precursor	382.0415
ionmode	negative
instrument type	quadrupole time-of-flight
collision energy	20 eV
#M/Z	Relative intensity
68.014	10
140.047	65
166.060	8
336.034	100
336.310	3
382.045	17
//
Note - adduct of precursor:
[M+HCOO]-
Determine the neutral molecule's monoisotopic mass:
337.0426
Any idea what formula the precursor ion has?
C15H17BrN3O4-
Assigned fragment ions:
336.034 C14H15BrN3O2-, 166.060 C7H8N3O2-, 140.047 C5H6N3O2-, 68.014 C3H2NO-
Give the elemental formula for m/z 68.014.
C3H2NO-
Neutral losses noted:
CH2O2 (formic acid from the adduct) to 336.034
Predicted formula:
C14H16BrN3O2
Unsaturation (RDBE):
8
Compound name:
1-[1-(4-bromophenyl)propan-2-yl]-3-[(1,2-oxazol-3-yl)methyl]urea
Report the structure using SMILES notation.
N(C(=O)NCc1ccon1)C(C)Cc1ccc(Br)cc1
